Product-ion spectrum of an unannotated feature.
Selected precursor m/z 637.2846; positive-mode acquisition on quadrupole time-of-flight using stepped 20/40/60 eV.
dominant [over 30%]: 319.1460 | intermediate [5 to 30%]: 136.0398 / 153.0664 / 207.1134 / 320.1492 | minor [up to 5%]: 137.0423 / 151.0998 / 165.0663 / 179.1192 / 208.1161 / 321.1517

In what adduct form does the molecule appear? [2M+H]+
Annotation, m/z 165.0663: C8H9N2O2+
What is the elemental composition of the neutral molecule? C17H19FN2O3
What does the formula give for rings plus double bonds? 9
Resolved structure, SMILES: CCC(CNC(=O)c1ccn(C)c(=O)c1)Oc1ccccc1F
State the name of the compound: N-[2-(2-fluorophenoxy)butyl]-1-methyl-2-oxo-1,2-dihydropyridine-4-carboxamide
